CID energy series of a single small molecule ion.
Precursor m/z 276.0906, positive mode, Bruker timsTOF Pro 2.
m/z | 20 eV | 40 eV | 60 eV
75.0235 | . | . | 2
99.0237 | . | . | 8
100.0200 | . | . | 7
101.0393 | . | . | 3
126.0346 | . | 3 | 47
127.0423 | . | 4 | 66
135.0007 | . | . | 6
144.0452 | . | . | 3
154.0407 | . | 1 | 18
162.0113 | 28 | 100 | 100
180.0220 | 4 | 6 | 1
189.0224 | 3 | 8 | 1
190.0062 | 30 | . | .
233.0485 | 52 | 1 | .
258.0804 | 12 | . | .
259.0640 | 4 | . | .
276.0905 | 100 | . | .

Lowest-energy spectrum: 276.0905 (C14H15ClN3O+) on top. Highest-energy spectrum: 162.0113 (C9H5ClN+) on top.
Selected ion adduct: [M+H]+. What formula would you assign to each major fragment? 258.0804 C14H13ClN3+, 233.0485 C12H10ClN2O+, 190.0062 C10H5ClNO+, 162.0113 C9H5ClN+, 127.0423 C9H5N+, 126.0346 C9H4N+. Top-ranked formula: C14H14ClN3O. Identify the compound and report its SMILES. O=C(c1nc2ccccc2cc1Cl)N1CCNCC1.
